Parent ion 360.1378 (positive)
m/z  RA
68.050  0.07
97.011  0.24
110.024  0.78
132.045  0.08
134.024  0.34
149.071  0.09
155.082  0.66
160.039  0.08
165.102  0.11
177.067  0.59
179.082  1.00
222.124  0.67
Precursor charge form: [M+H]+. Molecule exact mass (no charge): 359.1304. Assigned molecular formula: C18H21N3O3S. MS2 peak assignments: 222.124 C11H16N3O2+; 179.082 C9H11N2O2+; 177.067 C9H9N2O2+; 155.082 C7H11N2O2+; 110.024 C5H4NO2+. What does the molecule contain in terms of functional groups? amide; pyrrolidine; thiophene. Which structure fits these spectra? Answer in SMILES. C(Cc1ccsc1)C(=O)N1CC2CC1C2c1ocnc1C(=O)N(C)C. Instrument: Bruker timsTOF Pro 2. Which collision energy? 40 eV. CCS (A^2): 176.0.
